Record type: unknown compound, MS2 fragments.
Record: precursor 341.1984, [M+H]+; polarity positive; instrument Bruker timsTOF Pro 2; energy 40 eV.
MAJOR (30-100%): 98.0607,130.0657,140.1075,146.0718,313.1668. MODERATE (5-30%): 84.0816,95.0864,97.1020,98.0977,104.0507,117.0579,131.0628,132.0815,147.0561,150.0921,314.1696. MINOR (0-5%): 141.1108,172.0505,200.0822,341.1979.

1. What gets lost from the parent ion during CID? C2H4 (ethylene) to 313.1668
2. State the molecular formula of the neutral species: C19H24N4O2
3. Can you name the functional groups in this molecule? lactam, pyridine
4. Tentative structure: CC(C)CC1(c2nc(C3(c4ccncc4)CCC3)no2)CCNC1=O
